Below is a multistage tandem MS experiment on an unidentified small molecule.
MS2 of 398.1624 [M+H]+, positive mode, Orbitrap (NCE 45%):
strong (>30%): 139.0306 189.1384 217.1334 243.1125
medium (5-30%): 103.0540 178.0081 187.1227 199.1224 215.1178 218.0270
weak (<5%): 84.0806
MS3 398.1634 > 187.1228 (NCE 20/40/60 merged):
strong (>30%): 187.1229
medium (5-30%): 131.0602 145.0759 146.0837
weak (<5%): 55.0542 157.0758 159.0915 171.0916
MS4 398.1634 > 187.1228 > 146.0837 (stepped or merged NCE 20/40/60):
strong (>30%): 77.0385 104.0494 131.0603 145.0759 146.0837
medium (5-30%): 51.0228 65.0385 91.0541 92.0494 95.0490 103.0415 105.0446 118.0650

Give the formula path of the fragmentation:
C22H25ClN3O2+ -(C10H10ClNO2)-> C12H15N2+ -(C3H5)-> C9H10N2+
Question: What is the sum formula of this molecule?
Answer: C22H24ClN3O2
Question: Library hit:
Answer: N-[2-(4-CHLOROPHENYL)ETHYL]-5-METHYL-6-OXO-5H,6H,6AH,7H,8H,9H,10H-PYRIDO[1,2-A]QUINOXALINE-3-CARBOXAMIDE
Question: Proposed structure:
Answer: CN1C(=O)C2CCCCN2c2ccc(C(=O)NCCc3ccc(Cl)cc3)cc21
